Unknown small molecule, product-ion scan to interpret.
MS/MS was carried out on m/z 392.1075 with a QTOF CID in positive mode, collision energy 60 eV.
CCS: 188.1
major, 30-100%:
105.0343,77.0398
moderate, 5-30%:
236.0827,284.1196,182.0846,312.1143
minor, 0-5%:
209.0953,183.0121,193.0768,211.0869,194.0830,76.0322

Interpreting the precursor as [M+H]+ gives M = 392.1075 - 1.0073, i.e. 391.1002 Da.
Taking C21H17N3O3S from the 153 candidates at 10 ppm (+3.0 ppm error, RDBE 15).
Top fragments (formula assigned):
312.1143 C20H14N3O+, loss of CH4O2S
284.1196 C19H14N3+, loss of C2H4O3S
236.0827 C14H10N3O+, loss of C7H8O2S
183.0121 C8H7O3S+, loss of C13H11N3
105.0343 C7H5O+, loss of C14H13N3O2S; benzoyl
77.0398 C6H5+, loss of C15H13N3O3S; phenyl
Formula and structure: C21H17N3O3S; CS(=O)(=O)c1cccc(C(=O)Nc2cccc(-c3nc4ccccc4[nH]3)c2)c1
